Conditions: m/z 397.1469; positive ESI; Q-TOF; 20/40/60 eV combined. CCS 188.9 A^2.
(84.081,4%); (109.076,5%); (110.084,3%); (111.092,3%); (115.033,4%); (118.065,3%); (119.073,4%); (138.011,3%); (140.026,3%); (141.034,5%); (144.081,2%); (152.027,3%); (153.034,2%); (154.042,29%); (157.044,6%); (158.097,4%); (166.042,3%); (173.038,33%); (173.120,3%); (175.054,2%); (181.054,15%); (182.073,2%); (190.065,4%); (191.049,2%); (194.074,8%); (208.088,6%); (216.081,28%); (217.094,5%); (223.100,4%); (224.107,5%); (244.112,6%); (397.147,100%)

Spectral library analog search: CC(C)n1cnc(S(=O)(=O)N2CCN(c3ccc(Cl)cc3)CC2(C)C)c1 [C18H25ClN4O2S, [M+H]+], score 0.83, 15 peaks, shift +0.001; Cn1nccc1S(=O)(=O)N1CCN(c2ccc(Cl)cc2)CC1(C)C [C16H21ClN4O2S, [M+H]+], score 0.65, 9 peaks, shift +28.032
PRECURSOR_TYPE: [M+H]+
Which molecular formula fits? C18H25ClN4O2S
Identify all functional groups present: aniline nitrogen, sulfonamide, benzene ring, piperazine, imidazole, aryl chloride
What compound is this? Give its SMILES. C1CN(S(=O)(=O)c2cn(CC)c(C)n2)C(C)(C)CN1c1ccc(Cl)cc1
